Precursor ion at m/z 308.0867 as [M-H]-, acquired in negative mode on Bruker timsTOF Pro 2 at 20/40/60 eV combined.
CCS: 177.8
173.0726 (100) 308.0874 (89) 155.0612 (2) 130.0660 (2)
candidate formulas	C17H15N3OS (+1.3 ppm), C15H17FNO3P (+3.1 ppm), C10H19ClF3NO4 (-4.8 ppm), C19H13F2NO (-8.2 ppm), C13H21ClFNO2S (-8.3 ppm); 48 CHNOPSFCl formulas within 10 ppm
formula	C17H15N3OS
smiles	Cc1ccc(C)c(C(=O)Nc2nc(-c3ccccc3)ns2)c1
